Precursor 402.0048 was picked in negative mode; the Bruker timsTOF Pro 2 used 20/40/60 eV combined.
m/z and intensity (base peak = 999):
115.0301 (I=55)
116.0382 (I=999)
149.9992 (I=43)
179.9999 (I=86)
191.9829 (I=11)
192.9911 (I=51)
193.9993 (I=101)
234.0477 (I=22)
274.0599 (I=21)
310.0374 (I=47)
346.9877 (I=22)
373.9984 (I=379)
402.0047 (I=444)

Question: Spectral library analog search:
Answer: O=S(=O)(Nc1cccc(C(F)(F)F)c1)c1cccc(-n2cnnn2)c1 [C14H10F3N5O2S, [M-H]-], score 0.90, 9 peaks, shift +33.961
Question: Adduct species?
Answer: [M-H]-
Question: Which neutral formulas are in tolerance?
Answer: C9H12ClF5N3O5P (-0.6 ppm), C14H9ClF3N5O2S (+0.8 ppm), C11H13ClF2N3O7P (-6.7 ppm); 224 CHNOPSFCl formulas within 10 ppm
Question: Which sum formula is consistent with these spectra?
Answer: C14H9ClF3N5O2S
Question: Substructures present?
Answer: aniline nitrogen, sulfonamide, benzene ring, trifluoromethyl, aryl chloride
Question: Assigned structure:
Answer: O=S(=O)(Nc1ccc(Cl)c(C(F)(F)F)c1)c1cccc(-n2cnnn2)c1
